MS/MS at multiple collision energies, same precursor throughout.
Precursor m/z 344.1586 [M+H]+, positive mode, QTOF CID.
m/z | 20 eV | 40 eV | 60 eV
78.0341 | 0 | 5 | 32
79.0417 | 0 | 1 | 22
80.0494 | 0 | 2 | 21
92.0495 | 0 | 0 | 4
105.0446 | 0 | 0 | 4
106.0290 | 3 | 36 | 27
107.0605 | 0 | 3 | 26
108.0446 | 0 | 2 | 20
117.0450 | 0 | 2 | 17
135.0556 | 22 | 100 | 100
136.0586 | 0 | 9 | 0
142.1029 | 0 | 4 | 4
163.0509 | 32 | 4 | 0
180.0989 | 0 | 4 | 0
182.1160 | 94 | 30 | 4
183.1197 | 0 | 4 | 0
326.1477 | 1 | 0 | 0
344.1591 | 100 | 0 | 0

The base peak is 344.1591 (C16H21F3N3O2+) when the collision energy is low and 135.0556 (C7H7N2O+) when it is high.
{"formula": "C16H20F3N3O2", "smiles": "CC1(C)CN(C(=O)CNC(=O)c2cccnc2)CCC1C(F)(F)F", "name": "N-{2-[3,3-dimethyl-4-(trifluoromethyl)piperidin-1-yl]-2-oxoethyl}pyridine-3-carboxamide"}
